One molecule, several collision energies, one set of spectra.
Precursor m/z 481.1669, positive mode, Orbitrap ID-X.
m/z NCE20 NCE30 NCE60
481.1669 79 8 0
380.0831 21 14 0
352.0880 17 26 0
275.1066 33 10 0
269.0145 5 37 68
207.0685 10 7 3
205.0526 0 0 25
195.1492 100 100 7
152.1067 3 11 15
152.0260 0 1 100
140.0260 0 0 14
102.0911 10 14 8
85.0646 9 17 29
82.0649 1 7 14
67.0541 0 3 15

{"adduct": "[M+H]+", "formula": "C22H29ClN4O4S", "name": "1-{[1-(4-CHLOROPHENYL)-3,5-DIMETHYL-1H-PYRAZOL-4-YL]SULFONYL}-N-[(OXOLAN-2-YL)METHYL]PIPERIDINE-4-CARBOXAMIDE", "smiles": "Cc1nn(-c2ccc(Cl)cc2)c(C)c1S(=O)(=O)N1CCC(C(=O)NCC2CCCO2)CC1"}
